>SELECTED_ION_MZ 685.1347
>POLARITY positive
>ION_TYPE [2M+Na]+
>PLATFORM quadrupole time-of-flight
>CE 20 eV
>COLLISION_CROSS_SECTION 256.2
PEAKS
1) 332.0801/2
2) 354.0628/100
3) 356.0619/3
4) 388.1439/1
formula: C13H17NO7S
rdbe: 6
